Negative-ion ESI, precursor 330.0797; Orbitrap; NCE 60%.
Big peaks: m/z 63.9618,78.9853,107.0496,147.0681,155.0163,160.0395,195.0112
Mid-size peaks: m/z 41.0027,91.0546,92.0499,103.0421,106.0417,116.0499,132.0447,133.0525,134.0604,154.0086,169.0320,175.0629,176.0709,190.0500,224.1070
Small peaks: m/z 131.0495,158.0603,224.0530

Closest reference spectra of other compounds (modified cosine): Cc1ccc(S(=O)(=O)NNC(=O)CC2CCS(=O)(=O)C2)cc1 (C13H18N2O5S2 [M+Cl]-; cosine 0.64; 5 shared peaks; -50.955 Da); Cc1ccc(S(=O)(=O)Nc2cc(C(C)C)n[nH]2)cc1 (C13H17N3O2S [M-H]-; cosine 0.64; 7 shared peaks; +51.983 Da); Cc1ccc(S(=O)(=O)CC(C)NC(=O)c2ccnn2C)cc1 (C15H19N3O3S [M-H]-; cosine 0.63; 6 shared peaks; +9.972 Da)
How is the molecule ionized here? [M-H]-
Formula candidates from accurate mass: C11H18N5O3PS (+0.5 ppm), C14H15F2NO6 (+0.7 ppm), C17H17NO4S (-2.6 ppm), C8H19FN5O4PS (-2.9 ppm), C8H16F2N5O5P (+3.8 ppm); 37 CHNOPSFCl formulas within 5 ppm
Write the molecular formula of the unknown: C17H17NO4S
Annotated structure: C(=O)(CS(=O)(=O)c1ccc(C)cc1)c1ccc(NC(C)=O)cc1
